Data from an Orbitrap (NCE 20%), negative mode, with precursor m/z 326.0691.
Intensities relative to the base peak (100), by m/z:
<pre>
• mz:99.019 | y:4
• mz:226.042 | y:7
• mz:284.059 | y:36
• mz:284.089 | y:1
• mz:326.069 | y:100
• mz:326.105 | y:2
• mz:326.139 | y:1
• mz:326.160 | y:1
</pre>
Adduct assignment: [M-H]-
Neutral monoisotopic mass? 327.0775
Formula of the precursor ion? C17H13ClN3O2-
Fragmentation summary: 284.059 C15H11ClN3O-, 226.042 C14H9ClN-, 99.019 C3H3N2O2-
State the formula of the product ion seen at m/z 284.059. C15H11ClN3O-
Losses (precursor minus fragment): C2H2O (ketene) to 284.059
Give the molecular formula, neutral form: C17H14ClN3O2
What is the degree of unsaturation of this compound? 12
Key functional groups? amide; benzene ring; indole; aryl chloride
Predicted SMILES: CC(=O)NNC(=O)c1[nH]c2ccc(Cl)cc2c1-c1ccccc1
